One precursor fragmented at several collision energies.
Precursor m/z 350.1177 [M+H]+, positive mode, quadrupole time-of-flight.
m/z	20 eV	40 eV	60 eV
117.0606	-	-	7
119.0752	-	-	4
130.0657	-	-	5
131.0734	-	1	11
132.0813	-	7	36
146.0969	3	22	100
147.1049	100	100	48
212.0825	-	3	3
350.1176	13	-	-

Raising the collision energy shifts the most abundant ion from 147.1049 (C10H13N+) to 146.0969 (C10H12N+).
- What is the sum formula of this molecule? C16H19N3O4S
- Annotated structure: CCOC(=O)c1cn[nH]c1S(=O)(=O)N1CCCc2cc(C)ccc21
